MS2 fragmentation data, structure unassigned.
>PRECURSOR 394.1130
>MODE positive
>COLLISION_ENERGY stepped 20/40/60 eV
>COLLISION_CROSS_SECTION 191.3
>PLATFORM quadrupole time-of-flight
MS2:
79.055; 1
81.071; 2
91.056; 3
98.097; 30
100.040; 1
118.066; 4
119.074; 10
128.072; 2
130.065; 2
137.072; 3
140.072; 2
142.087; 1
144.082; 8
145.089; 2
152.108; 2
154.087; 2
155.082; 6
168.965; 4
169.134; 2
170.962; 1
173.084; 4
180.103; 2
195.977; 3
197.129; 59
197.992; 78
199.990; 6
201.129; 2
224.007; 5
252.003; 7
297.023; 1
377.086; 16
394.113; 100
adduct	[M+H]+
formula	C18H24BrN3O2
smiles	C1(C(=O)N2CCC(N)CC2C)CC(=O)N(c2ccc(Br)c(C)c2)C1
